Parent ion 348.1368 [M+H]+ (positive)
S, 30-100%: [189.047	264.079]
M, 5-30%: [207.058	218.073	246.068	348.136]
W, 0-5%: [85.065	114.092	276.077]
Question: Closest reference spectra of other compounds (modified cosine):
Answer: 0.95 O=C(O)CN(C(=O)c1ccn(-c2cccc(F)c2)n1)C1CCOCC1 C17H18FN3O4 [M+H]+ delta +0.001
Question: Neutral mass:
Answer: 347.1281
Question: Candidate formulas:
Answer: C12H22ClN7OS (0.0 ppm), C17H18FN3O4 (+4.0 ppm), C25H17NO (-4.3 ppm), C10H21N9OS2 (-4.4 ppm), C22H18FNO2 (-7.6 ppm); 74 CHNOPSFCl formulas within 10 ppm
Question: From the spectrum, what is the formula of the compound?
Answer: C17H18FN3O4
Question: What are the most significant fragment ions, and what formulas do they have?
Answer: 264.079 C12H11FN3O3+, 246.068 C12H9FN3O2+, 218.073 C11H9FN3O+, 189.047 C10H6FN2O+, 114.092 C6H12NO+
Question: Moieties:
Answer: carboxylic acid; amide; benzene ring; pyrazole; aryl fluoride
Question: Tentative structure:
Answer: O=C(O)CN(C(=O)c1ccn(-c2ccc(F)cc2)n1)C1CCOCC1
Question: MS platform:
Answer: Bruker timsTOF Pro 2
Question: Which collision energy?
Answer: 20 eV
Question: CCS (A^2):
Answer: 181.2
